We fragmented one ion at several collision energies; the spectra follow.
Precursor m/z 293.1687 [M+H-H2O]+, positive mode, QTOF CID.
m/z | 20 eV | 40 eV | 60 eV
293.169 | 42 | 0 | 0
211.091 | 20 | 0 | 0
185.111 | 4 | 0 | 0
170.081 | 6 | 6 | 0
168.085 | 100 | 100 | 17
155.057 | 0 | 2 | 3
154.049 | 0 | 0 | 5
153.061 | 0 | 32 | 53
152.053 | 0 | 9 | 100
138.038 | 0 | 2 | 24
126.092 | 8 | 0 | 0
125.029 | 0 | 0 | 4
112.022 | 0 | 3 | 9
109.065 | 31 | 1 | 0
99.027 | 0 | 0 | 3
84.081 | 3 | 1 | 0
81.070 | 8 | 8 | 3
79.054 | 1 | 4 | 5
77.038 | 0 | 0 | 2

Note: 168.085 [C9H14NS+] is the top peak at low CE, replaced by 152.053 [C8H10NS+] once the energy is high.
1. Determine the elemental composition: C16H26N2O2S
2. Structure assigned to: N-[1-(4-tert-butyl-1,3-thiazol-2-yl)ethyl]-3-cyclopropyl-3-hydroxybutanamide
3. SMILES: CC(NC(=O)CC(C)(O)C1CC1)c1nc(C(C)(C)C)cs1
